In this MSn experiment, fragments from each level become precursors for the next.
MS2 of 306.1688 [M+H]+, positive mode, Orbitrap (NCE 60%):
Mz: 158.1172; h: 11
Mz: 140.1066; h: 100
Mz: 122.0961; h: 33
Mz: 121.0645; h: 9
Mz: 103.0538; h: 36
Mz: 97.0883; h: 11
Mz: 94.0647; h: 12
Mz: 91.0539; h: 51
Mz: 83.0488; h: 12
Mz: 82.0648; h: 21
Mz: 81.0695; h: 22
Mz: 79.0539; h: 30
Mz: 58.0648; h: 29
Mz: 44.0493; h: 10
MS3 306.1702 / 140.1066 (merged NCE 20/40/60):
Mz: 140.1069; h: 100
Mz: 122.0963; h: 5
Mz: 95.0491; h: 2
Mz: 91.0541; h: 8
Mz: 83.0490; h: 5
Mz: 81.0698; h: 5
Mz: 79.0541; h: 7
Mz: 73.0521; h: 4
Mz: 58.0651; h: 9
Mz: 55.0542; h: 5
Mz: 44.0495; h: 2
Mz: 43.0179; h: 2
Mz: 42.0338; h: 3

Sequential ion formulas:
C17H24NO4+, minus C9H10O3 gives C8H14NO+
Q: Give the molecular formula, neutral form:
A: C17H23NO4
Q: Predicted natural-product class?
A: Alkaloids > Ornithine alkaloids > Tropane alkaloids
Q: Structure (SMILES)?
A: c1ccccc1C(CO)C(=O)OC1CC2CC(O)C(C1)N2C
Q: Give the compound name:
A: anisodamine
